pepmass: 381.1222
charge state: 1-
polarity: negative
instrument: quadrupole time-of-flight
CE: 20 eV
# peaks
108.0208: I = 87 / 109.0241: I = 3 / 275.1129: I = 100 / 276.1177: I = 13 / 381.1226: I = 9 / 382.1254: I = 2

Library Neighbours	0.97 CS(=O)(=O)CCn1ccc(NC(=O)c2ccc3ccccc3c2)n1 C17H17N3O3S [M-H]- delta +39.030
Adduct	[M-H]-
Candidate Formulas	C18H29Cl2FOS (-1.4 ppm), C14H21F3N4O3S (+2.2 ppm), C10H20FN8O5P (+4.3 ppm), C19H26O4S2 (+5.8 ppm), C12H20F6N4OS (+8.6 ppm); 130 CHNOPSFCl formulas within 10 ppm
Formula	C14H21F3N4O3S
Name	N-[1-(2-methanesulfonylethyl)-1H-pyrazol-3-yl]-2,2-dimethyl-3-(trifluoromethyl)pyrrolidine-1-carboxamide
Smiles	CC1(C)C(C(F)(F)F)CCN1C(=O)Nc1ccn(CCS(C)(=O)=O)n1
